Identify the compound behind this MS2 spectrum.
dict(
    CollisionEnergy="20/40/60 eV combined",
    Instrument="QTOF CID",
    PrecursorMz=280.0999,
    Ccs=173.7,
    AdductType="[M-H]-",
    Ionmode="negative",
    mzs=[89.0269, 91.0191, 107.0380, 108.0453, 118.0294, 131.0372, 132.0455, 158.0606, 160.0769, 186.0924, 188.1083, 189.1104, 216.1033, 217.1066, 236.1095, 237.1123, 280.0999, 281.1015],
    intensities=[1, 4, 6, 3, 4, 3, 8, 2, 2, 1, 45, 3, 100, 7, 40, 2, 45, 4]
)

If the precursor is [M-H]-, then M = 280.0999 + 1.0073 = 281.1072 Da.
25 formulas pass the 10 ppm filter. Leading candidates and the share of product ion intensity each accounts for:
C7H16FN7O2S +0.5 ppm, 93%
C14H16FNO4 +3.0 ppm, 94%
C14H19NO3S -4.9 ppm, 96%
C17H15NO3 +7.1 ppm, 93%
Same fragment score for C14H16FNO4 and C14H19NO3S; reported formula C14H16FNO4 (error +3.0 ppm, RDBE 7).
Fragments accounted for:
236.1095 C13H15FNO2-, loss of carbon dioxide (CO2)
216.1033 C13H14NO2-, loss of CHFO2
188.1083 C12H14NO-, loss of C2HFO3
132.0455 C8H6NO-, loss of C6H9FO3
107.0380 C6H5NO-, loss of C8H10FO3
Interpreted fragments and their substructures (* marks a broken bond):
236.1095 *c1ccc(NC(=O)CC2CCCCO2)c(F)c1
216.1033 *c1ccc(NC(=O)CC2CCCCO2)c(*)c1
Note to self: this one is O=C(CC1CCCCO1)Nc1ccc(C(=O)O)cc1F, C14H16FNO4.
